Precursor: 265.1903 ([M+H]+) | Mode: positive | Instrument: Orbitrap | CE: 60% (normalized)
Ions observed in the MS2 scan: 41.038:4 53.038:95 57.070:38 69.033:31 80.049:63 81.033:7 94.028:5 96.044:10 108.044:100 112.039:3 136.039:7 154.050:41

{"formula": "C15H24N2O2", "smiles": "CC(C)(C)CC(C)(C)NC(=O)c1ncoc1C1CC1"}
